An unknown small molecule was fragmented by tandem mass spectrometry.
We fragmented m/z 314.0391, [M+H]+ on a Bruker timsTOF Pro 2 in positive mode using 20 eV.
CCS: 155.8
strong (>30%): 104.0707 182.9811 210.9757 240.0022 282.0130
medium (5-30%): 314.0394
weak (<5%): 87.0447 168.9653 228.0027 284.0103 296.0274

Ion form [M+H]+; neutral M computed as 314.0391 - 1.0073 = 313.0318.
Allowing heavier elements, C13H16BrNO3 fits at +1.5 ppm (RDBE 6).
Identify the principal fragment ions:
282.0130 C12H13BrNO2+, loss of methanol (CH4O)
240.0022 C10H11BrNO+, loss of C3H6O2 (methyl acetate or propionic acid)
210.9757 C9H8BrO+, loss of C4H9NO2
182.9811 C8H8Br+, loss of C5H9NO3
104.0707 C4H10NO2+, loss of C9H7BrO
Cleavage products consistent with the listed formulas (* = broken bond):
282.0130 *C(=O)CCNC(=O)CCc1ccccc1Br
240.0022 *CNC(=O)CCc1ccccc1Br
210.9757 *C(=O)CCc1ccccc1Br
182.9811 *CCc1ccccc1Br
Structure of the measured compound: methyl 3-[3-(2-bromophenyl)propanamido]propanoate, C13H16BrNO3, COC(=O)CCNC(=O)CCc1ccccc1Br.
